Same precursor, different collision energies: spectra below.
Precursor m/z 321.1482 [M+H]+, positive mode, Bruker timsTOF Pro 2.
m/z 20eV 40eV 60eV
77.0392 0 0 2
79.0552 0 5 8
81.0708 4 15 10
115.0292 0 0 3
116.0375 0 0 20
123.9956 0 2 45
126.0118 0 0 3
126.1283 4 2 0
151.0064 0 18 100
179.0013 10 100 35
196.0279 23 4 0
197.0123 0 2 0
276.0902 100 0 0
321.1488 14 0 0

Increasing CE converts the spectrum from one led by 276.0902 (C14H15ClN3O+) to one led by 151.0064 (C7H4ClN2+).
{"fragments": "276.0902 C14H15ClN3O+, 196.0279 C8H7ClN3O+, 179.0013 C8H4ClN2O+, 151.0064 C7H4ClN2+, 116.0375 C7H4N2+, 81.0708 C6H9+", "formula": "C16H21ClN4O", "smiles": "CN(C)C1CCC(NC(=O)c2ncc3cc(Cl)ccn23)CC1"}
